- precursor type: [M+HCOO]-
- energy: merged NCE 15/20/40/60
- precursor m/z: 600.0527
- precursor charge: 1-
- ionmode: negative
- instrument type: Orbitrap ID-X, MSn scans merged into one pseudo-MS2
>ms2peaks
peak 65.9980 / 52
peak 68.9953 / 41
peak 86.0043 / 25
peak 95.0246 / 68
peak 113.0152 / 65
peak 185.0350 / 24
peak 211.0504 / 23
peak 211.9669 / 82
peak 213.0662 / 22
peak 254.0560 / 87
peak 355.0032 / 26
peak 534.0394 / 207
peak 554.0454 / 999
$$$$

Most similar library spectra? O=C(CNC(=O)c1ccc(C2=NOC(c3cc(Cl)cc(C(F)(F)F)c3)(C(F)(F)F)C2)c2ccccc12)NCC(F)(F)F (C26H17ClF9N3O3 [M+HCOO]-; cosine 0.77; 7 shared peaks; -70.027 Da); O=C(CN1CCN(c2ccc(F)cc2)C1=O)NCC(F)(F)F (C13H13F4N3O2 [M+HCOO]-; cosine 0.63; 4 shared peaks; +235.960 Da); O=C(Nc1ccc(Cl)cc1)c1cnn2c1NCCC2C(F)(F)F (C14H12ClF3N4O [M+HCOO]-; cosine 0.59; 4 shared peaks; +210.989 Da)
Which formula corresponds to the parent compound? C22H17Cl2F6N3O3
Peak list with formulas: 554.0454 C22H16Cl2F6N3O3-; 534.0394 C22H15Cl2F5N3O3-; 113.0152 C4H2FN2O-; 95.0246 C4H3N2O-; 65.9980 C3NO-
Common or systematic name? Fluralaner
Proposed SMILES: Cc1cc(C2=NOC(c3cc(Cl)cc(Cl)c3)(C(F)(F)F)C2)ccc1C(=O)NCC(=O)NCC(F)(F)F
